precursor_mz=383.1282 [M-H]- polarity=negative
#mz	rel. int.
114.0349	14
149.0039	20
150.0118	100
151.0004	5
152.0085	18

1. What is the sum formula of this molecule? C20H21ClN4O2
2. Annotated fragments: 150.0118 C8H5ClN-; 149.0039 C8H4ClN-; 114.0349 C8H4N-
3. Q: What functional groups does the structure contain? amide, alcohol, benzene ring, pyridine, indole, piperidine, aryl chloride
4. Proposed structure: O=C(Nc1cccnc1N1CCC(CO)CC1)c1cc2ccc(Cl)cc2[nH]1
5. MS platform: Bruker timsTOF Pro 2
6. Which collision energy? 60 eV
7. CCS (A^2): 193.9
